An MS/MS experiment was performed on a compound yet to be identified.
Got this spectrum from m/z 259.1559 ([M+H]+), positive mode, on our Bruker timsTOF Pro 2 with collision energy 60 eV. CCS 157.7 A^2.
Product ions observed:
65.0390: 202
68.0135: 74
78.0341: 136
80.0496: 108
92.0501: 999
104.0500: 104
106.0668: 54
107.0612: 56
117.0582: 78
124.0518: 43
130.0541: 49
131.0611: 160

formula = C14H18N4O
name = 6-ethoxy-N-ethyl-N-[(pyridin-2-yl)methyl]pyrimidin-4-amine
smiles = CCOc1cc(N(CC)Cc2ccccn2)ncn1
